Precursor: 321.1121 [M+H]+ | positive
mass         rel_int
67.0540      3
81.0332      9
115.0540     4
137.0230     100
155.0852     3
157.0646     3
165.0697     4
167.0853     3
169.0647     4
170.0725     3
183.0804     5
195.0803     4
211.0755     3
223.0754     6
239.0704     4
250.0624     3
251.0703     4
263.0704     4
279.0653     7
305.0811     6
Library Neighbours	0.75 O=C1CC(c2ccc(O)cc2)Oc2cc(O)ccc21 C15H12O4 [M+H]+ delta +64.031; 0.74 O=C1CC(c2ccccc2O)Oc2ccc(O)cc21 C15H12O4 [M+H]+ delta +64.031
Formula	C20H16O4
Fragments	305.0811 C19H13O4+, 279.0653 C17H11O4+, 251.0703 C16H11O3+, 239.0704 C15H11O3+, 81.0332 C5H5O+
Np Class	Shikimates and Phenylpropanoids > Isoflavonoids
Smiles	CC1(C)C=Cc2cc(-c3coc4cc(O)ccc4c3=O)ccc2O1
Name	Corylin
Instrument	Orbitrap ID-X
Collision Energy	NCE 60
